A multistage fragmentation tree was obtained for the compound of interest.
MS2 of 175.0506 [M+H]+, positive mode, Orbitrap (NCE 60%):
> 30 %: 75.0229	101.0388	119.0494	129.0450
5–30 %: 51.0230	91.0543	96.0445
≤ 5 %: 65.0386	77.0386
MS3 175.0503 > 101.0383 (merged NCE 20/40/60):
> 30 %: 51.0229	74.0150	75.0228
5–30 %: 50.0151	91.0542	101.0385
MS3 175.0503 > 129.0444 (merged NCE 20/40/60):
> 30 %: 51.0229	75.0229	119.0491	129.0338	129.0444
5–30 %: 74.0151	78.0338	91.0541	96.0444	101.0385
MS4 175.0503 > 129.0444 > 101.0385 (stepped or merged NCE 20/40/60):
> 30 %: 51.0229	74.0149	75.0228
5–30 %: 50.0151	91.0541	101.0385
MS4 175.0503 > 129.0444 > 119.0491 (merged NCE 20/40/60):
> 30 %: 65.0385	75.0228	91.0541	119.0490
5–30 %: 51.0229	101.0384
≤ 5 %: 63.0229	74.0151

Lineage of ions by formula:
C9H7N2O2+ -(CH2O2)-> C8H5N2+ -(N2)-> C8H5+
Formula: C9H6N2O2
Smiles: O=C(O)c1cc2ccccc2nn1
Name: cinnoline-3-carboxylic acid
